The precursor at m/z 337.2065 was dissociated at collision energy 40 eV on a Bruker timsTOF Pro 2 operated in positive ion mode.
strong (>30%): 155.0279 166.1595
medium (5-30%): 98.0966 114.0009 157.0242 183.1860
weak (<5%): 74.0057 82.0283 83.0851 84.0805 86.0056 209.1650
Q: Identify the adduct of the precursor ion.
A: [M+H]+
Q: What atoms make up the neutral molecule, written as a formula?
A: C17H28N4OS
Q: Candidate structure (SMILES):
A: CNc1snc(C)c1C(=O)NC1CCN(CC2CCCC2)CC1
